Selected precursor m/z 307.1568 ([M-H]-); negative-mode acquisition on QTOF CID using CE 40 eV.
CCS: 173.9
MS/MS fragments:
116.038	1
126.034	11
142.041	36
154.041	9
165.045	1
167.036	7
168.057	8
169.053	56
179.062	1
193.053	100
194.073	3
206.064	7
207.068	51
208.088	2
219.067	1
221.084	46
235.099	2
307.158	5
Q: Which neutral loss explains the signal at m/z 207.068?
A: C6H12O
Q: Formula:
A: C18H20N4O
Q: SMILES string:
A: N#Cc1nnc2ccccc2c1NC(C1CC1)C(CO)C1CC1
